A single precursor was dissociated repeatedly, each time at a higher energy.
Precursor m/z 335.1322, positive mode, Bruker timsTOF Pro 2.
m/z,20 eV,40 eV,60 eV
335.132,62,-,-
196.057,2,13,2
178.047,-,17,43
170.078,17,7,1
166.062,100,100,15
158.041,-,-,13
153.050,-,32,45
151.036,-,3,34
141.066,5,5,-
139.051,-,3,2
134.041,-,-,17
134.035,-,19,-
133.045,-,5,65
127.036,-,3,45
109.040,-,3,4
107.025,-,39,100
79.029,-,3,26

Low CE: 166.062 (C7H8N3O2+) most intense. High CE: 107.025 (C5H3N2O+) most intense.
What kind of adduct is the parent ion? [M+H]+. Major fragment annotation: 196.057 C10H8F2NO+, 178.047 C10H6F2N+, 170.078 C9H10F2N+, 166.062 C7H8N3O2+, 158.041 C10H5FN+, 153.050 C9H7F2+, 151.036 C9H5F2+, 134.035 C6H4N3O+. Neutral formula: C16H16F2N4O2. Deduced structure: COCc1cc(NC(=O)N2CCc3c(F)cc(F)cc3C2)ncn1.
